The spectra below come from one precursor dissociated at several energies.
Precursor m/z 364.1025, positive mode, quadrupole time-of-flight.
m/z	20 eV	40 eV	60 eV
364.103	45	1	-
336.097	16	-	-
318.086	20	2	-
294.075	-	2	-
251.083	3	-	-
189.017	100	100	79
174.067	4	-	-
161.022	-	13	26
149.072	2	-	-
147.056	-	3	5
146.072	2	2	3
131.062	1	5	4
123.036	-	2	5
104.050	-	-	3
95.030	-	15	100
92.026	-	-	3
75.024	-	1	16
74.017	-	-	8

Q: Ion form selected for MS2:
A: [M+H]+
Q: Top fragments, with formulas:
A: 189.017 C8H4F3O2+, 161.022 C7H4F3O+
Q: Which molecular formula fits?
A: C16H12F3N5O2
Q: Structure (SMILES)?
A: Cc1ccc(-n2cnnn2)cc1NC(=O)c1ccc(OC(F)(F)F)cc1
